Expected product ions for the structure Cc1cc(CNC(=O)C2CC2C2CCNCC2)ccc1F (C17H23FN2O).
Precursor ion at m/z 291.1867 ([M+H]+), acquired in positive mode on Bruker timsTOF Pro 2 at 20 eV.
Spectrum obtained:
m/z: 291.187 | I: 100.0; m/z: 273.177 | I: 2.1; m/z: 262.161 | I: 10.9; m/z: 152.107 | I: 46.5; m/z: 123.061 | I: 42.2
Collision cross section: 176.2
